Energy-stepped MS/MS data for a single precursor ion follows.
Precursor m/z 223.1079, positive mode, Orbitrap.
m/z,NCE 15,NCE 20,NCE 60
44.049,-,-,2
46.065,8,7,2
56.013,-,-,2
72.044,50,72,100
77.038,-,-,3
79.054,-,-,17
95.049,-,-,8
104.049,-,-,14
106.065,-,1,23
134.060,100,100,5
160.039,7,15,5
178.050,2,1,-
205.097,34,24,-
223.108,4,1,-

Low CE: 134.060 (C8H8NO+) most intense. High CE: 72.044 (C3H6NO+) most intense.
So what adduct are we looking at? [M+H]+. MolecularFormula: C11H14N2O3. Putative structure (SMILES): CN(C)C(=O)Nc1ccc(C)cc1C(=O)O.
